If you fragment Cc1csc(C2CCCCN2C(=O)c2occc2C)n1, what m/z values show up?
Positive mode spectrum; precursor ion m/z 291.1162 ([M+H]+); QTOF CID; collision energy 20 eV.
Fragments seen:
m/z|Intensität|Zuordnung
291.1165|100|C15H19N2O2S+
178.0867|63|C10H12NO2+
109.0290|36|C6H5O2+
192.1023|27|C11H14NO2+
209.0750|20|C10H13N2OS+
166.0691|12|C9H12NS+
222.0590|6|
273.1065|3|C15H17N2OS+
